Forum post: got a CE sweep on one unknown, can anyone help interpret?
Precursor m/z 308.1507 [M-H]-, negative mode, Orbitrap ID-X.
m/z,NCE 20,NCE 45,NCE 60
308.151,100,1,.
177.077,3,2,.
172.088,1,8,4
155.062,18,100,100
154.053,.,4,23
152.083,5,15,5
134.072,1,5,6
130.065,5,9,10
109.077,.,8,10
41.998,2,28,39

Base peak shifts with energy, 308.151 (C17H18N5O-) first, then 155.062 (C10H7N2-) at the top of the ramp.
1. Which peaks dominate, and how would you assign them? 155.062 C10H7N2-; 154.053 C10H6N2-; 152.083 C7H10N3O-; 130.065 C9H8N-; 109.077 C6H9N2-; 41.998 CNO-
2. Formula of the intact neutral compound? C17H19N5O
3. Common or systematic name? 3-isopropyl-N'-[(2-methyl-1H-indol-3-yl)methylene]-1H-pyrazole-5-carbohydrazide
4. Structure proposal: Cc1[nH]c2ccccc2c1C=NNC(=O)c1cc(C(C)C)[nH]n1
